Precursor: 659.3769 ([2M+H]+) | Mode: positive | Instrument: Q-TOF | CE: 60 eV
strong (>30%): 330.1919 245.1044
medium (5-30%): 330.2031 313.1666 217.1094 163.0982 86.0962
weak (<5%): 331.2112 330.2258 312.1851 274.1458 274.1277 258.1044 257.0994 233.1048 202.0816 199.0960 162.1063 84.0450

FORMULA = C17H23N5O2
FRAGMENTS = 330.1919 C17H24N5O2+, 245.1044 C12H13N4O2+, 217.1094 C11H13N4O+, 163.0982 C8H11N4+, 86.0962 C5H12N+
SMILES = Cc1nn(C)c2ncc(NC(=O)C3CC(=O)N(CC(C)C)C3)cc12
